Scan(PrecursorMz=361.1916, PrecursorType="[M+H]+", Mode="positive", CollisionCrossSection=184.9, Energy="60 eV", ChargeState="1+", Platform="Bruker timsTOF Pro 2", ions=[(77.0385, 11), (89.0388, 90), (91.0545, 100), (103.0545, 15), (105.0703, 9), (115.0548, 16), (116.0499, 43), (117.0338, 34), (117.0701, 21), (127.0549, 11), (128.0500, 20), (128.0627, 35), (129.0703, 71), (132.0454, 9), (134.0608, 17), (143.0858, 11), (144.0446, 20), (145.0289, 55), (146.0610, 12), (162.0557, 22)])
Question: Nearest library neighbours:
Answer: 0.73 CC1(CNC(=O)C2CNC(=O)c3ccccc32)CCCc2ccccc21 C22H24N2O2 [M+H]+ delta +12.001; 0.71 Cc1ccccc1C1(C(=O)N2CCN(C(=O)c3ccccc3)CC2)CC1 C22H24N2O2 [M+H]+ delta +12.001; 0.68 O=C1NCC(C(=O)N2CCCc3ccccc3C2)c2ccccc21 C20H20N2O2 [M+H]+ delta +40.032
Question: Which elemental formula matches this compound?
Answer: C23H24N2O2
Question: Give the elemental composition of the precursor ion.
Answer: C23H25N2O2+
Question: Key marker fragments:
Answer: 91.0545 = benzyl/tropylium
Question: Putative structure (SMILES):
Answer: O=C1NCC(C(=O)N2CC(c3ccccc3)C3CCCC32)c2ccccc21
